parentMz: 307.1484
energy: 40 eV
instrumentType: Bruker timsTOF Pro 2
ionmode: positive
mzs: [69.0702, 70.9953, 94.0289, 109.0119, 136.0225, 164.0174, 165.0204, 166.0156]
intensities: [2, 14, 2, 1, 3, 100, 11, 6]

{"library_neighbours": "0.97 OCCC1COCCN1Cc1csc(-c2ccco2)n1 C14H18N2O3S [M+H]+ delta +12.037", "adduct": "[M+H]+", "neutral_mass": "306.1402", "formula": "C16H22N2O2S", "fragments": "164.0174 C8H6NOS+; 136.0225 C7H6NS+", "groups": "methoxy; tertiary amine; furan; thiazole", "smiles": "COCCN(Cc1csc(-c2ccco2)n1)C(C)C1CC1", "name": "(1-cyclopropylethyl)({[2-(furan-2-yl)-1,3-thiazol-4-yl]methyl})(2-methoxyethyl)amine"}
